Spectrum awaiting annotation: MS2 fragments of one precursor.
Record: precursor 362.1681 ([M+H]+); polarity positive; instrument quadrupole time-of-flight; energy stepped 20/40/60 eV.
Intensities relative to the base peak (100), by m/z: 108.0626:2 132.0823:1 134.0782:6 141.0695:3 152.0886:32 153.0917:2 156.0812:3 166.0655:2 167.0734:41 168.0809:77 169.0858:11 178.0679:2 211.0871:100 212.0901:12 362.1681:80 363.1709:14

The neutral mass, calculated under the [M+H]+ assumption, is 362.1681 - 1.0073 = 361.1608 Da.
67 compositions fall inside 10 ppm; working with C19H21F2N3O2 (+1.8 ppm; RDBE 10).
How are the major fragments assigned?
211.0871 C13H11N2O+, loss of C6H11F2NO
168.0809 C12H10N+, loss of C7H12F2N2O2
167.0734 C12H9N+, loss of C7H13F2N2O2
152.0886 C6H12F2NO+, loss of C13H10N2O
134.0782 C6H10F2N+, loss of C13H12N2O2
For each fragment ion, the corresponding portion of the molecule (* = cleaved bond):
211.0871 *C(=O)NCc1cccc(-c2ccccn2)c1
168.0809 *Cc1cccc(-c2ccccn2)c1
167.0734 *Cc1cccc(-c2ccccn2)c1
152.0886 *N1CCOC(C)(C(F)F)C1
Answer: C19H21F2N3O2, N(Cc1cccc(-c2ccccn2)c1)C(=O)N1CCOC(C)(C(F)F)C1
